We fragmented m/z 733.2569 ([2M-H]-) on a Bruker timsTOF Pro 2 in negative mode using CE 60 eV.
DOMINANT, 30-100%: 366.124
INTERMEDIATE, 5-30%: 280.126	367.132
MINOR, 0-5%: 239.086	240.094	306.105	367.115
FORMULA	C20H18FN3O3
FRAGMENTS	306.105 C18H13FN3O-; 280.126 C17H15FN3-; 240.094 C14H11FN3-
SMILES	c1c(NC(=O)CC2COC(=O)C2)ccc2[nH]c(Cc3ccc(F)cc3)nc12
